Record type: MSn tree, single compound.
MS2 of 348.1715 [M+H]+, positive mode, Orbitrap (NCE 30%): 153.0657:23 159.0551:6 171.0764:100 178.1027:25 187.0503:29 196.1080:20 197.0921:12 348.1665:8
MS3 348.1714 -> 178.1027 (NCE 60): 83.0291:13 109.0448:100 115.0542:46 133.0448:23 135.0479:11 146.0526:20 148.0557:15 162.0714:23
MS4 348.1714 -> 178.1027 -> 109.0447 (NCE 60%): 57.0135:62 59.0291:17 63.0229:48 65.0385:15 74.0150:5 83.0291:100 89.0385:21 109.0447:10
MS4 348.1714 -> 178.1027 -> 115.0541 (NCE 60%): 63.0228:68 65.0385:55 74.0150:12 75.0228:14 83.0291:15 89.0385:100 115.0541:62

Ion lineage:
C18H23FN3O3+ -(C7H10N2O3)-> C11H13FN+ -(C4H7N)-> C7H6F+
C18H23FN3O3+ -(C7H10N2O3)-> C11H13FN+ -(C2H6FN)-> C9H7+
{"formula": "C18H22FN3O3", "smiles": "c1(F)cccc(C2OCCN(C(=O)c3ccn(CCOC)n3)C2C)c1"}
